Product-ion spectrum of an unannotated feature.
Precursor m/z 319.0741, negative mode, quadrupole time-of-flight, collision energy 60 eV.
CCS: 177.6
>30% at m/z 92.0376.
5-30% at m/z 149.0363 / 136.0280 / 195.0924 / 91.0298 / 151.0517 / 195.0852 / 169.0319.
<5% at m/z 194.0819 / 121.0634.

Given [M-H]-, one obtains M = 319.0741 + 1.0073 = 320.0814 Da.
80 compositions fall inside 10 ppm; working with C15H16N2O4S (-5.3 ppm; RDBE 9).
How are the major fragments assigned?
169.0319 C8H9O2S-, loss of C7H6N2O2
151.0517 C7H7N2O2-, loss of C8H8O2S
149.0363 C7H5N2O2-, loss of C8H10O2S
136.0280 C6H4N2O2-, loss of C9H11O2S
91.0298 C5H3N2-, loss of C10H12O4S
Structural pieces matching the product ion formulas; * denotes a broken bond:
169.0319 *S(=O)(=O)c1ccc(C)c(C)c1
151.0517 *Nc1cc(C(=O)OC)ccn1
149.0363 *Nc1cc(C(=O)OC)ccn1
136.0280 *Nc1cc(C(=O)O*)ccn1
Result: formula C15H16N2O4S, SMILES COC(=O)c1ccnc(NS(=O)(=O)c2ccc(C)c(C)c2)c1
Positional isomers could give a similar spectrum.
